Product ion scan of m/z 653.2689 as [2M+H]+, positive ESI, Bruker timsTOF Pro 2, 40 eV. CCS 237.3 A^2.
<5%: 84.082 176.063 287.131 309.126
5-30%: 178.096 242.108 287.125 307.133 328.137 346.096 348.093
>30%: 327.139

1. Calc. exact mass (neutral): 326.1303
2. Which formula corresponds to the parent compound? C13H16F2N6O2
3. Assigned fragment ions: 176.063 C6H8F2N3O+, 84.082 C5H10N+
4. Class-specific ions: 84.082 = tetrahydropyridinium (piperidine type)
5. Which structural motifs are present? amide, piperidine, pyrazole
6. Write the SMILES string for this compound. Cc1cc(C(=O)N2CCCCC2c2nc(=O)[nH][nH]2)nn1C(F)F
